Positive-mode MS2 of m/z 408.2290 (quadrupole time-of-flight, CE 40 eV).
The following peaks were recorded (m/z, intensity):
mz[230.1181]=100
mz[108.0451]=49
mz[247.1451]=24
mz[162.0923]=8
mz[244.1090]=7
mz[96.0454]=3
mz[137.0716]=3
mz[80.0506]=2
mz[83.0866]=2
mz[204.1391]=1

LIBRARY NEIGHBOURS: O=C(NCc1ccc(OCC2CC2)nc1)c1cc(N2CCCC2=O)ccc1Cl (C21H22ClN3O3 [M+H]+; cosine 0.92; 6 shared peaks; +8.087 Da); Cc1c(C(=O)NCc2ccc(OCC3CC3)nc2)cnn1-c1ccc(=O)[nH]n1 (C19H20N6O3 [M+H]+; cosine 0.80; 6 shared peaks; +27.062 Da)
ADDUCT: [M+H]+
FORMULA: C24H29N3O3
FRAGMENTS: 247.1451 C14H19N2O2+, 230.1181 C14H16NO2+, 108.0451 C6H6NO+
SMILES: O=C(NCc1ccc(OCC2CC2)nc1)c1cccc(NC(=O)C2CCCCC2)c1
